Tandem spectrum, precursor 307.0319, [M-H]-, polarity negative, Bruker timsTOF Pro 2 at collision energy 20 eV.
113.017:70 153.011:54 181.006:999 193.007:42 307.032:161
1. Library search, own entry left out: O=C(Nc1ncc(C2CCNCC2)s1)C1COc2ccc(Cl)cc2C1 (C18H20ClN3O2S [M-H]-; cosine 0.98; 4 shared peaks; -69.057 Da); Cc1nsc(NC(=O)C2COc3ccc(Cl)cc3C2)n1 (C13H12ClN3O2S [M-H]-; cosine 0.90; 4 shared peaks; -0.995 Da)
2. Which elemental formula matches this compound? C14H13ClN2O2S
3. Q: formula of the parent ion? C14H12ClN2O2S-
4. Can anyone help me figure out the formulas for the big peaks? 181.006 C9H6ClO2-, 153.011 C8H6ClO-, 113.017 C4H5N2S-
5. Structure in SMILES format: Cc1cnc(NC(=O)C2COc3ccc(Cl)cc3C2)s1
6. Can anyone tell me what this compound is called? 6-chloro-N-(5-methyl-1,3-thiazol-2-yl)-3,4-dihydro-2H-1-benzopyran-3-carboxamide
